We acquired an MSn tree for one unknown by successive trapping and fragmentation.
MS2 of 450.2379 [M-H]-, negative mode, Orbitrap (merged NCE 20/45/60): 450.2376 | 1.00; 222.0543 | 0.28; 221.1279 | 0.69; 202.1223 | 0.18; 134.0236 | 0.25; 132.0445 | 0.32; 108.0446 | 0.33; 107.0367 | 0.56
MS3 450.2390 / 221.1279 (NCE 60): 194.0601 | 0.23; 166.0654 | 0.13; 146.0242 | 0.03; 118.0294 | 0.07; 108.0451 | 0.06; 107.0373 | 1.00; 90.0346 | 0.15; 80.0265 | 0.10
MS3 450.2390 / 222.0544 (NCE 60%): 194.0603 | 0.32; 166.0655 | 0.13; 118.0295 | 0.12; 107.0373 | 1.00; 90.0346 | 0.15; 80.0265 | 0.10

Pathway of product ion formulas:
C26H32N3O4-, minus C14H15NO2 gives C12H17N2O2-
Formula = C26H33N3O4
Smiles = CCC(C)C(C(=O)Nc1cccc(OCCN2CCOCC2)c1)N1Cc2ccccc2C1=O
